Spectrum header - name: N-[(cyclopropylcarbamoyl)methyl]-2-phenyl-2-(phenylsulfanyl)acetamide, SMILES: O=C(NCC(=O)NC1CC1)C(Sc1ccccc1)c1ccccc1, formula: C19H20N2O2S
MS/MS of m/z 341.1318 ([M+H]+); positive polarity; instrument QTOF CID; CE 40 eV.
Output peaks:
strong (>30%): 91.054 118.066 199.058
medium (5-30%): 118.042 146.061 146.097 165.070 166.078 197.043 201.056 203.119
weak (<5%): 115.088 121.011 184.034
